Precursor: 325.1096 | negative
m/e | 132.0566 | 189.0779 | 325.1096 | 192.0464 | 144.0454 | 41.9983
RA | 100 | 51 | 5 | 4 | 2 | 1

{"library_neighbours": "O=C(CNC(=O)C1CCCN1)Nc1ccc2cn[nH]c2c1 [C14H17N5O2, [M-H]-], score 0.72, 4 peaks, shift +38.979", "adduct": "[M-H]-", "formula": "C17H15FN4O2", "fragments": "192.0464 C10H7FNO2-, 189.0779 C9H9N4O-, 132.0566 C7H6N3-", "groups": "amide, benzene ring, imidazole, aryl fluoride", "name": "N-{[(1H-1,3-BENZODIAZOL-2-YL)CARBAMOYL]METHYL}-2-(2-FLUOROPHENYL)ACETAMIDE", "smiles": "O=C(Cc1ccccc1F)NCC(=O)Nc1nc2ccccc2[nH]1", "instrument": "Orbitrap ID-X, MSn scans merged into one pseudo-MS2", "collision_energy": "merged NCE 20/30/40/60"}
